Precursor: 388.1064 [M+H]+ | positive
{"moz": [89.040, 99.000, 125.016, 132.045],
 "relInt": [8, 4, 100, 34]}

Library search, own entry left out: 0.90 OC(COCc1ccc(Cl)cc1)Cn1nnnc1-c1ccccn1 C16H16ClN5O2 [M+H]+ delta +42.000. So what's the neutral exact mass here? 387.0986. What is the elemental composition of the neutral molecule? C19H18ClN3O4. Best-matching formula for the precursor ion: C19H19ClN3O4+. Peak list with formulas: 132.045 C8H6NO+; 125.016 C7H6Cl+; 89.040 C7H5+. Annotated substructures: amide; alcohol; benzene ring; pyrimidine; aryl chloride. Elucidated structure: O=c1[nH]c(=O)c2ccccc2n1CC(=O)N(CCO)Cc1ccc(Cl)cc1. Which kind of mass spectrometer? Bruker timsTOF Pro 2. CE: 60 eV. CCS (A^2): 189.6.
